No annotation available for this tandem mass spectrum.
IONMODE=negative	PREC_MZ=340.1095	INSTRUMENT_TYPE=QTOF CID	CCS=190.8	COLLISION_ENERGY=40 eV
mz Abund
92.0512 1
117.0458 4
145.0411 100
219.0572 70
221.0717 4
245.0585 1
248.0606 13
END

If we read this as [M-H]-, the neutral should be 340.1095 + 1.0073 = 341.1168 Da.
Mass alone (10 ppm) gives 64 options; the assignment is C21H15N3O2, error +1.0 ppm, RDBE 16.
Assign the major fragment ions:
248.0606 C15H8N2O2-, loss of C6H6N
221.0717 C14H9N2O-, loss of C7H5NO
219.0572 C14H7N2O-, loss of C7H7NO
145.0411 C8H5N2O-, loss of C13H9NO
117.0458 C7H5N2-, loss of C14H9NO2
Output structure O=C(Nc1ccccc1)c1cccc(Oc2cnc3ccccc3n2)c1, formula C21H15N3O2.
